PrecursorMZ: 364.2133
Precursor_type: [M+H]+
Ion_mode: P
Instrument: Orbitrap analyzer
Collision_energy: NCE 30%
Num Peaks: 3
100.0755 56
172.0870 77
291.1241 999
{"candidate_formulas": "C21H25N5O (+0.3 ppm), C13H27ClFN9 (-0.5 ppm), C18H34FNOS2 (-1.5 ppm), C21H33NS2 (+1.6 ppm), C10H28ClF2N9O (-3.6 ppm); 16 CHNOPSFCl formulas within 5 ppm", "formula": "C21H25N5O", "precursor_ion": "C21H26N5O+", "groups": "amide; aniline nitrogen; benzene ring", "smiles": "CCN(CC)C(=O)c1ccc(NCc2ccc(-n3cncn3)c(C)c2)cc1"}
